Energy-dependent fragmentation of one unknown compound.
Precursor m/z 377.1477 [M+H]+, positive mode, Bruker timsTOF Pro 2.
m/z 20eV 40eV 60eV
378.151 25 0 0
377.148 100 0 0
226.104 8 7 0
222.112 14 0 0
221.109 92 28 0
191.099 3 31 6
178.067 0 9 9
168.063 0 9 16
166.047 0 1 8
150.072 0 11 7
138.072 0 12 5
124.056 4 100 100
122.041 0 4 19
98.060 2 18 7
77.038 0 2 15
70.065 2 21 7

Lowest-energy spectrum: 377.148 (C20H20F3N2O2+) on top. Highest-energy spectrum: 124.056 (C7H7FN+) on top.
Question: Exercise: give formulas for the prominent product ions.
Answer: 221.109 C12H14FN2O+; 150.072 C9H9FN+; 138.072 C8H9FN+; 124.056 C7H7FN+; 98.060 C5H8NO+; 77.038 C6H5+; 70.065 C4H8N+
Question: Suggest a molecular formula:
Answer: C20H19F3N2O2
Question: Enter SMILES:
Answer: C1(c2ccc(F)c(F)c2)CN(C2CCN(c3ccccc3F)C2=O)CCO1
